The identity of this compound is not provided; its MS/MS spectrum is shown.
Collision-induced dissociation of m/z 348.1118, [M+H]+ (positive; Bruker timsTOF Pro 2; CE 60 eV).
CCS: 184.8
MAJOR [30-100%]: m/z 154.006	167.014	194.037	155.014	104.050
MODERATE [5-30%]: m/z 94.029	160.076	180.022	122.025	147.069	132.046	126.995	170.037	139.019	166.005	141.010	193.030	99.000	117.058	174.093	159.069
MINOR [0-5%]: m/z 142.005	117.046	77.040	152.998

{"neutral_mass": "347.1037", "precursor_ion": "C17H19ClN3O3+", "fragments": "194.037 C10H9ClNO+, 180.022 C9H7ClNO+, 160.076 C10H10NO+, 154.006 C7H5ClNO+, 132.046 C8H6NO+, 122.025 C6H4NO2+, 104.050 C7H6N+, 94.029 C5H4NO+", "formula": "C17H18ClN3O3", "rdbe": "10", "groups": "amide; methoxy; aniline nitrogen; benzene ring; pyridine; pyrrolidine; aryl chloride", "smiles": "O(C)c1ccc(Cl)cc1N1CCC(NC(=O)c2cc[nH]c(=O)c2)C1"}
